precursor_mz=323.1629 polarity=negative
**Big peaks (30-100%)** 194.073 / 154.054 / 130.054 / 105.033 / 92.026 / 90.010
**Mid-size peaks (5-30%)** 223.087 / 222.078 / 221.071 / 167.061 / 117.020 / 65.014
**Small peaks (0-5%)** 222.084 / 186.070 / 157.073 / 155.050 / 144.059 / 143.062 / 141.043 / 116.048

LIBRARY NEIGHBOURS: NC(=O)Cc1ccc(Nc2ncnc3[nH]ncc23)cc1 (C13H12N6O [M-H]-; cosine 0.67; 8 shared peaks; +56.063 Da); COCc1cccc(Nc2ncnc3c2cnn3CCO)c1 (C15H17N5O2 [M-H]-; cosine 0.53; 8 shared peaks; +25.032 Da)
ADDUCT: [M-H]-
FORMULA: C17H20N6O
FRAGMENTS: 222.078 C12H8N5-; 117.020 C5HN4-
SMILES: CCN(CC)C(=O)Cc1ccc(Nc2ncnc3[nH]ncc23)cc1
INSTRUMENT: Bruker timsTOF Pro 2
COLLISION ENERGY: 60 eV
CCS: 184.8
